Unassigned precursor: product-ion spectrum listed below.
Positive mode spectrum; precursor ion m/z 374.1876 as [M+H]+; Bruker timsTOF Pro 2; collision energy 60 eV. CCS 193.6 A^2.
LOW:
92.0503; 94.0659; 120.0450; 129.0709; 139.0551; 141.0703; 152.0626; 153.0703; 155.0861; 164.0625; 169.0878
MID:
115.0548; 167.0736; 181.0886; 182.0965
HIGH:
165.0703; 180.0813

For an [M+H]+ ion, the uncharged species has mass 374.1876 - 1.0073 = 373.1803 Da.
69 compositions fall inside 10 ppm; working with C23H23N3O2 (+3.5 ppm; RDBE 14).
So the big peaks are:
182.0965 C13H12N+, loss of C10H12N2O2
181.0886 C13H11N+, loss of C10H13N2O2
180.0813 C13H10N+, loss of C10H14N2O2
167.0736 C12H9N+, loss of C11H15N2O2
165.0703 C13H9+, loss of C10H15N3O2
164.0625 C13H8+, loss of C10H16N3O2
155.0861 C12H11+, loss of C11H13N3O2
153.0703 C12H9+, loss of C11H15N3O2
Parts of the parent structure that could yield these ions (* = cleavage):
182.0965 *CNc1ccccc1-c1ccccc1
181.0886 *CNc1ccccc1-c1ccccc1
180.0813 *CNc1ccccc1-c1ccccc1
167.0736 *Nc1ccccc1-c1ccccc1
Spectrum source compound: CCNC(=O)c1cccc(NC(=O)CNc2ccccc2-c2ccccc2)c1, C23H23N3O2.
